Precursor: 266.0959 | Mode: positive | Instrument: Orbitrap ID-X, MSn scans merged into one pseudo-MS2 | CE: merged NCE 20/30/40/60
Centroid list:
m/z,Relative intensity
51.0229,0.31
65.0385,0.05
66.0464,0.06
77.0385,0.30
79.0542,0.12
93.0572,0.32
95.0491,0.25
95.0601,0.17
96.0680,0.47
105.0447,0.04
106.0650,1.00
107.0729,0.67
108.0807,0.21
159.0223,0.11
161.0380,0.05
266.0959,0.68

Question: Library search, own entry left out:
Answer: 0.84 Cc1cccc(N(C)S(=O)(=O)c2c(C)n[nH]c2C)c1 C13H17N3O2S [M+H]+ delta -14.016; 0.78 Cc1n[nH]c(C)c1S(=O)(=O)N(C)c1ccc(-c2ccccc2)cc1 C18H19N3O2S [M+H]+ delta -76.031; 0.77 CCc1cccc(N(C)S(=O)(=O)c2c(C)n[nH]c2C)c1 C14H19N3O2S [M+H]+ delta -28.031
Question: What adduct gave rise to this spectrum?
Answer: [M+H]+
Question: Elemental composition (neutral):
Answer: C12H15N3O2S
Question: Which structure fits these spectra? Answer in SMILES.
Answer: Cc1n[nH]c(C)c1S(=O)(=O)N(C)c1ccccc1
